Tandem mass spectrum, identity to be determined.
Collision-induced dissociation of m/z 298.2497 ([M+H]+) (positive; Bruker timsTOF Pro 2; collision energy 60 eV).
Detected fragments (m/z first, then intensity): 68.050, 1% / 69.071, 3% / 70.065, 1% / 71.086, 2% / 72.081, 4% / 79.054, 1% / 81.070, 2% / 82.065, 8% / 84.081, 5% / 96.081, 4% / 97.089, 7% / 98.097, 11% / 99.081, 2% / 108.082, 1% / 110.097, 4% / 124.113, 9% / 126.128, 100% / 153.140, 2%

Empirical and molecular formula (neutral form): C16H31N3O2
Structure, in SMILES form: CCN1CCC(CNC(=O)CNC(=O)CC(C)(C)C)CC1
